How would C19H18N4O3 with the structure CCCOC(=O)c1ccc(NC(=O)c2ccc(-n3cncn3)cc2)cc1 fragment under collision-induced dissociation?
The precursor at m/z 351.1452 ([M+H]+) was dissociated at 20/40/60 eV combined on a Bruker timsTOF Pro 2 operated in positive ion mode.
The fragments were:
[90.034,10%](C6H4N+)  [117.045,6%]  [118.029,14%](C7H4NO+)  [121.029,11%](C7H5O2+)  [144.056,4%](C8H6N3+)  [145.040,20%]  [145.064,16%](C10H9O+)  [172.052,100%](C9H6N3O+)  [265.108,4%](C15H13N4O+)  [291.088,43%](C16H11N4O2+)  [309.099,55%](C16H13N4O3+)  [351.145,26%](C19H19N4O3+)
